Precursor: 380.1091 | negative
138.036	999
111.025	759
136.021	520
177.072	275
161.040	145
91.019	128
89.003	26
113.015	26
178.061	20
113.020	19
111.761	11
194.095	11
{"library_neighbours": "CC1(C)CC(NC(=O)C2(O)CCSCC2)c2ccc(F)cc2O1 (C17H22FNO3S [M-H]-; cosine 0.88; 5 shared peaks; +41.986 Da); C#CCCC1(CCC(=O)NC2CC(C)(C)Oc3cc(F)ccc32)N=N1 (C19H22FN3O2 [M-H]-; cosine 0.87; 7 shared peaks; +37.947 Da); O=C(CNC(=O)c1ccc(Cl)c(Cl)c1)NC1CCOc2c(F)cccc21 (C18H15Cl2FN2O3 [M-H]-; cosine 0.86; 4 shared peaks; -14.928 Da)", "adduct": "[M+HCOO]-", "formula": "C16H18FN3O2S", "smiles": "CC1(C)CC(NC(=O)NCc2cscn2)c2ccc(F)cc2O1", "instrument": "Bruker timsTOF Pro 2", "collision_energy": "60 eV", "ccs": "192.1"}
